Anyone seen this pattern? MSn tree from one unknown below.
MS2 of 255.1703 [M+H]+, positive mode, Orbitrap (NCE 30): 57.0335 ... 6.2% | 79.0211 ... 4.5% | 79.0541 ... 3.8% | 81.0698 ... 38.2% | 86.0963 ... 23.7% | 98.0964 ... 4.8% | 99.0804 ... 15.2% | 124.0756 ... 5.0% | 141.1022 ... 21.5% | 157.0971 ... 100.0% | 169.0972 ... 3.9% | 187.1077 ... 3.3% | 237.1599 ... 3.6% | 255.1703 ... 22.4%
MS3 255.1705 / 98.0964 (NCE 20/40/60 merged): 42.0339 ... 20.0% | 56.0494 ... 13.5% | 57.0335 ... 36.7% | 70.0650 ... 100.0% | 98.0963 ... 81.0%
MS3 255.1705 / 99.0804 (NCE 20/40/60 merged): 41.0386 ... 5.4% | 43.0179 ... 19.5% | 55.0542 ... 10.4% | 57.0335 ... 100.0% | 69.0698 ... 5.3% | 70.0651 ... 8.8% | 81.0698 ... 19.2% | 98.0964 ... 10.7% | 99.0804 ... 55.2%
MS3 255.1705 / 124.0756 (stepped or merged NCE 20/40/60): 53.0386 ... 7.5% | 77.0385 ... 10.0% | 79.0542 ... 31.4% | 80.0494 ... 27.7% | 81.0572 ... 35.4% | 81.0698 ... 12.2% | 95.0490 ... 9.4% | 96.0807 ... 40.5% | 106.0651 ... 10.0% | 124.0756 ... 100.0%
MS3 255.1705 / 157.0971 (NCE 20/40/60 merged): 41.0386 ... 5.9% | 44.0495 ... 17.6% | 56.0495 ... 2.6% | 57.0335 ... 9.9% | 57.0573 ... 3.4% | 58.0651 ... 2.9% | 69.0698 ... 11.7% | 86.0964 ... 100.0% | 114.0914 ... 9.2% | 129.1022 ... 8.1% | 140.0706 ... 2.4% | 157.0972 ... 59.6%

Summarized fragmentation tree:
C13H23N2O3+, minus C7H11NO3 gives C6H12N+
C13H23N2O3+, minus C7H12N2O2 gives C6H11O+
C13H23N2O3+, minus C6H13NO2 gives C7H10NO+
C13H23N2O3+, minus C6H10O gives C7H13N2O2+
Q: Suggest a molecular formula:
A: C13H22N2O3
Q: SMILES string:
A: CCC1(CC)NC(=O)N(CC2CCCOC2)C1=O
Q: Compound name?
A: 5,5-diethyl-3-[(oxan-3-yl)methyl]imidazolidine-2,4-dione
